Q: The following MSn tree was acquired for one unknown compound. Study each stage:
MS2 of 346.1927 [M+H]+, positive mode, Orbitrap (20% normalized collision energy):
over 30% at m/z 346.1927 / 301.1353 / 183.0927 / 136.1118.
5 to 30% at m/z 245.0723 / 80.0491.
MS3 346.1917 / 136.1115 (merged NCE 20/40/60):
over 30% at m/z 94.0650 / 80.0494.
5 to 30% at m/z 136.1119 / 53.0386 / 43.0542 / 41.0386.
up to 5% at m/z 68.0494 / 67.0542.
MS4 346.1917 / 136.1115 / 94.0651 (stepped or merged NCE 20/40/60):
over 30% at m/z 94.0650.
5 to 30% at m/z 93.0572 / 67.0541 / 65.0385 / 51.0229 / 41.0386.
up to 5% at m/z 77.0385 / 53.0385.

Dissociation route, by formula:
C19H25FN3O2+, minus C10H11FN2O2 gives C9H14N+, minus C3H6 gives C6H8N+
What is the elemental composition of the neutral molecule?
C19H24FN3O2
Name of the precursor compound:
2-fluoro-N,N-dimethyl-5-{[4-methyl-2-(1H-pyrrol-1-yl)pentanoyl]amino}benzamide
Give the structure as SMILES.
CC(C)CC(C(=O)Nc1ccc(F)c(C(=O)N(C)C)c1)n1cccc1
